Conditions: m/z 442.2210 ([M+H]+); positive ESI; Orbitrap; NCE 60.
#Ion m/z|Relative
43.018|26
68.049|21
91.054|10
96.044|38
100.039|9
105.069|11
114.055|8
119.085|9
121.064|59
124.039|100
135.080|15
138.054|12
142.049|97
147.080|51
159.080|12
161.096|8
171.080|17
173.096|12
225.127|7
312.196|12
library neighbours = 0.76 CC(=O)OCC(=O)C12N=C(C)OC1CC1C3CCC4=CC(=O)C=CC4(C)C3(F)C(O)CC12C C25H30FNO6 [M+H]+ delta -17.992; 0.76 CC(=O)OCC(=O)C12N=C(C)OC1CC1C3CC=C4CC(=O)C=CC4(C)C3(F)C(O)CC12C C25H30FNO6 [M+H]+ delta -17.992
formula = C25H31NO6
class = Steroids and steroid derivatives / Pregnane steroids
smiles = CC(=O)OCC(=O)C12N=C(C)OC1CC1C3CCC4=CC(=O)C=CC4(C)C3C(O)CC12C
name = Deflazacort
